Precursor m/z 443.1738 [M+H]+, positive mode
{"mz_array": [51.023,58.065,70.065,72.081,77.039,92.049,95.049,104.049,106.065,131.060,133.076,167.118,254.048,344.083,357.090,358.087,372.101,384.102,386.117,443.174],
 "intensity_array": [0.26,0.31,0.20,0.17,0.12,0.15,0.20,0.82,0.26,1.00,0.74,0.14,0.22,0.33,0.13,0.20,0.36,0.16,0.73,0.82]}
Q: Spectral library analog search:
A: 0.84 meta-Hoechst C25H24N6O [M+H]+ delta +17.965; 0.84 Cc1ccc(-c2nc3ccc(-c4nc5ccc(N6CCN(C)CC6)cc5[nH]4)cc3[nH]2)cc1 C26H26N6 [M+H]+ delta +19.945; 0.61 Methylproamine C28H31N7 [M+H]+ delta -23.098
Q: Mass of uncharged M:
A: 442.1673
Q: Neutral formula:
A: C25H23ClN6
Q: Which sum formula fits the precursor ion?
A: C25H24ClN6+
Q: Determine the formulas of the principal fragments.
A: 386.117 C22H17ClN5+, 372.101 C21H15ClN5+, 344.083 C20H13ClN4+, 58.065 C3H8N+, 51.023 C4H3+
Q: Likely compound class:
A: Benzimidazoles / Phenylbenzimidazoles
Q: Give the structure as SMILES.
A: CN1CCN(c2ccc3nc(-c4ccc5nc(-c6ccc(Cl)cc6)[nH]c5c4)[nH]c3c2)CC1
Q: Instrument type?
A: Orbitrap ID-X, MSn scans merged into one pseudo-MS2
Q: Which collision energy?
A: merged NCE 20/40/60
